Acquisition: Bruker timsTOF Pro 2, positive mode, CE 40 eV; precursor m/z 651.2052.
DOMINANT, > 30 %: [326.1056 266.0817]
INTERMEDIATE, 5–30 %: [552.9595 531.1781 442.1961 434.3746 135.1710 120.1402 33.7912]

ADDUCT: [2M+H]+
NEUTRAL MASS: 325.0984
FORMULA: C15H19NO5S
FRAGMENTS: 326.1056 C15H20NO5S+
